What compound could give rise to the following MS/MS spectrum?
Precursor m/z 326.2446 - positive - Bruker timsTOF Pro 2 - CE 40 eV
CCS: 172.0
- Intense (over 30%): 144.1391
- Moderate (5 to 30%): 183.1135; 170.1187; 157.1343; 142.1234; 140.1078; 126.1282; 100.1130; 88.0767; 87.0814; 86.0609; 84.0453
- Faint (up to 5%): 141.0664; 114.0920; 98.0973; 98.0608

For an [M+H]+ ion, the uncharged species has mass 326.2446 - 1.0073 = 325.2373 Da.
Neutral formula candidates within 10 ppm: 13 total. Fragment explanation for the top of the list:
C10H31N9OS +0.3 ppm, 58%
C17H31N3O3 +2.4 ppm, 74%
C11H32N7O2P +5.6 ppm, 58%
The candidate C17H31N3O3 wins on explained fragment intensity; error +2.4 ppm, RDBE 4.
How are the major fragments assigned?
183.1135 C9H15N2O2+, loss of C8H17NO
157.1343 C8H17N2O+, loss of C9H15NO2
144.1391 C8H18NO+, loss of C9H14N2O2
142.1234 C8H16NO+, loss of C9H16N2O2
126.1282 C8H16N+, loss of C9H16N2O3
88.0767 C4H10NO+, loss of C13H22N2O2
87.0814 C5H11O+, loss of C12H21N3O2
86.0609 C4H8NO+, loss of C13H24N2O2
84.0453 C4H6NO+, loss of C13H26N2O2
Proposed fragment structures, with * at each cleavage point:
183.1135 *C(=O)NCC1CC(=O)N(CCC)C1
157.1343 *NCC1CC(=O)N(CCC)C1
144.1391 *N1CCCOC(C(C)C)C1
142.1234 *N1CCCOC(C(C)C)C1
The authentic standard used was N-[(5-oxo-1-propylpyrrolidin-3-yl)methyl]-2-(propan-2-yl)-1,4-oxazepane-4-carboxamide, C17H31N3O3, SMILES CCCN1CC(CNC(=O)N2CCCOC(C(C)C)C2)CC1=O.
